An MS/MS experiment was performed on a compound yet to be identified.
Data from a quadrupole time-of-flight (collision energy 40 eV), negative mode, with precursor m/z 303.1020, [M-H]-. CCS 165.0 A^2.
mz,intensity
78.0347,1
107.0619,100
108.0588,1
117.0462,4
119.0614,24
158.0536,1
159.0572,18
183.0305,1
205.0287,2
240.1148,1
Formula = C15H17ClN4O
Groups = amide, aniline nitrogen, benzene ring, pyrrolidine, pyrazole, aryl chloride
Smiles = CNc1ccc(Cl)c(C(=O)N2CCCC2c2ccn[nH]2)c1
